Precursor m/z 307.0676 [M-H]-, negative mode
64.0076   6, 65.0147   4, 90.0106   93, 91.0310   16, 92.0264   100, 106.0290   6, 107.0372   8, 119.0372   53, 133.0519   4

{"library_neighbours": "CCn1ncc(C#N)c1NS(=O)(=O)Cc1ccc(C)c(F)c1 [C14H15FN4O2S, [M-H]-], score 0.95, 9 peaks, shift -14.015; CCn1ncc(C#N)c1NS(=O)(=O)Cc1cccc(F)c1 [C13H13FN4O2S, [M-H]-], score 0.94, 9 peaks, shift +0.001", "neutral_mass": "308.0743", "formula": "C13H13FN4O2S", "fragments": "133.0519 C6H5N4-", "groups": "nitrile; sulfonamide; benzene ring; pyrazole; aryl fluoride", "smiles": "CCn1ncc(C#N)c1NS(=O)(=O)Cc1ccccc1F", "instrument": "Bruker timsTOF Pro 2", "collision_energy": "60 eV", "ccs": "164.3"}
